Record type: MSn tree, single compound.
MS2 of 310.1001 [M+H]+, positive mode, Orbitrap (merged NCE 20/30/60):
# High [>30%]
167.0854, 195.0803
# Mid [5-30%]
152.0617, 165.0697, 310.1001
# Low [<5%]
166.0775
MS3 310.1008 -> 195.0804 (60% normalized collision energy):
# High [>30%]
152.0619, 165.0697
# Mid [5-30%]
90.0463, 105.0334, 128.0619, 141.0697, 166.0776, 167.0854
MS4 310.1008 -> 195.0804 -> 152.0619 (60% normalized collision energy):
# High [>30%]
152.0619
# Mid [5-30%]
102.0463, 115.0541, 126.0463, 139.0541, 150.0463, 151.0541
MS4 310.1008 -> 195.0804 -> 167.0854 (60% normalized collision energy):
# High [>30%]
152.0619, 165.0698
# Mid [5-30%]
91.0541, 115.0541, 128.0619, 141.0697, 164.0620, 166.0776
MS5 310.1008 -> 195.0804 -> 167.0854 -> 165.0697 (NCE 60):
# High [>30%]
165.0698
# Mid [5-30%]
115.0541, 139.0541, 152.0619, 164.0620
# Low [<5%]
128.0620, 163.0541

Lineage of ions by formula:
C17H16N3OS+ -(C3H5N3S)-> C14H11O+ -(C2H3O)-> C12H8+
C17H16N3OS+ -(C3H5N3S)-> C14H11O+ -(CO)-> C13H11+ -(H2)-> C13H9+
Which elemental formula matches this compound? C17H15N3OS
Translate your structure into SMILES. Cn1cnnc1SCc1ccc(C(=O)c2ccccc2)cc1
